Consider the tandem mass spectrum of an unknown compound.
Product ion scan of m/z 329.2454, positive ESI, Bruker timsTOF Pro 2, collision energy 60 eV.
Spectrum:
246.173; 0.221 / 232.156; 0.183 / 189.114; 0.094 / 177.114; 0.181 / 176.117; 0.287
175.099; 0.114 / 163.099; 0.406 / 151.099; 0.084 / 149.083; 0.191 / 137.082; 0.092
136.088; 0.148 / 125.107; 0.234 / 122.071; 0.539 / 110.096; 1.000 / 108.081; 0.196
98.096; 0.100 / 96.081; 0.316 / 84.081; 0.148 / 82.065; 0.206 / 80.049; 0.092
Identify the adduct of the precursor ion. [M+H]+
What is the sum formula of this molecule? C18H28N6
Please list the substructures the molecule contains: tertiary amine, aniline nitrogen, piperazine, pyrrolidine, pyrimidine
Structure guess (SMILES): c1nc(N2CCN3CCCC3C2)cc(N2CCN3CCCC3C2)n1
